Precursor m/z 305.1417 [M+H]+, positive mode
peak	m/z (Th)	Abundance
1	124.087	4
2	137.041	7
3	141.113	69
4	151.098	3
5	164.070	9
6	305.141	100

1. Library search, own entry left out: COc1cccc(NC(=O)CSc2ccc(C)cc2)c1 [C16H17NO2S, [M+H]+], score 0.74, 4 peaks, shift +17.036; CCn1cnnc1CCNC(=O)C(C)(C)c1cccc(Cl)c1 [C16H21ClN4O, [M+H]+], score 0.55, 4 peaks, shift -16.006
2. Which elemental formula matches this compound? C15H20N4OS
3. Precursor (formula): C15H21N4OS+
4. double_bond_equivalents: 8
5. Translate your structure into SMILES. CC(CNC(=O)C1CCCc2sccc21)c1nncn1C
6. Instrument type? Orbitrap ID-X
7. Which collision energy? NCE 20
